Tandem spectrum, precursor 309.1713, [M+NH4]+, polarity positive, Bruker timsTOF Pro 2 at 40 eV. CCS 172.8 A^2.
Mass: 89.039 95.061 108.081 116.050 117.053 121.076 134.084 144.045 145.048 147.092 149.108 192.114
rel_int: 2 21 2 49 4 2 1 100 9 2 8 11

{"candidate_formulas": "C15H18FN3O2 (-2.9 ppm), C7H20ClF2N7O (-3.8 ppm), C16H22NO2P (-4.6 ppm), C13H17F4N3 (+5.5 ppm), C12H22ClN3O3 (+8.6 ppm); 20 CHNOPSFCl formulas within 10 ppm", "formula": "C15H18FN3O2", "fragments": "144.045 C9H6NO+, 116.050 C8H6N+, 95.061 C5H7N2+", "smiles": "CC(C)N(CC(N)=O)Cc1ccc(-c2ncco2)cc1F", "name": "2-({[2-fluoro-4-(1,3-oxazol-2-yl)phenyl]methyl}(propan-2-yl)amino)acetamide"}
